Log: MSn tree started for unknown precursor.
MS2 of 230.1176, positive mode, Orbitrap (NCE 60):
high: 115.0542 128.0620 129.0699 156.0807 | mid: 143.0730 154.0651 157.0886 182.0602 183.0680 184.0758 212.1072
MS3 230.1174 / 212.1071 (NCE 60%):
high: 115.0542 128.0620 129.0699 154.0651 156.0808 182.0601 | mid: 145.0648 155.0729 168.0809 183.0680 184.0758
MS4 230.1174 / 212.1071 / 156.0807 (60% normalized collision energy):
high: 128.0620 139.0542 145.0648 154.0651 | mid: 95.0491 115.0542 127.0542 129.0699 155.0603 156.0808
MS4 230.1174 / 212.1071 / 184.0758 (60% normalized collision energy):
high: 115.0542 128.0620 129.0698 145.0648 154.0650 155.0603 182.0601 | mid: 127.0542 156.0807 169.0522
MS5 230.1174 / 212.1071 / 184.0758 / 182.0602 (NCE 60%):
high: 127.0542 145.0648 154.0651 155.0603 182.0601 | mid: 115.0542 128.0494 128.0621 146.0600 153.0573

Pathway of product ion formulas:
C14H16NO2+, minus H2O gives C14H14NO+, minus C3H4O gives C11H10N+
C14H16NO2+, minus H2O gives C14H14NO+, minus C2H4 gives C12H10NO+, minus H2 gives C12H8NO+
ADDUCT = [M+H]+
FORMULA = C14H15NO2
SMILES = CCn1cc(-c2ccccc2)c(C(=O)O)c1C
